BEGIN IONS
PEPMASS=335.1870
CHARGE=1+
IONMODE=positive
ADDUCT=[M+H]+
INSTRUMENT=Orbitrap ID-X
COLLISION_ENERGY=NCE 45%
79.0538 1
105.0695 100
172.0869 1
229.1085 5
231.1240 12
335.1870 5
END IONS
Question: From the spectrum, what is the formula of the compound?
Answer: C20H22N4O
Question: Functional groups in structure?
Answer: aniline nitrogen; benzene ring; morpholine
Question: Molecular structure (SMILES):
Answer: c1cc(CNc2nnc(N3CCOCC3)c3ccccc23)ccc1C
Question: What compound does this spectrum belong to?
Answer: N-[(4-METHYLPHENYL)METHYL]-4-(MORPHOLIN-4-YL)PHTHALAZIN-1-AMINE
